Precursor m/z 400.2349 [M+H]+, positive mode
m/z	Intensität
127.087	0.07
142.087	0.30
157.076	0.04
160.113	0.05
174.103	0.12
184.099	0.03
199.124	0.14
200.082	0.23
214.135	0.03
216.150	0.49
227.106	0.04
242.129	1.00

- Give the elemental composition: C21H29N5O3
- Anyone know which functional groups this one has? methoxy; urea; carbamate; benzene ring; piperidine; pyrazole
- Which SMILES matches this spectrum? COC(=O)N1CCC(NC(=O)Nc2cnn(-c3ccccc3C)c2C(C)C)CC1
- Instrument: Bruker timsTOF Pro 2
- Energy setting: 40 eV
- Collision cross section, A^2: 207.3
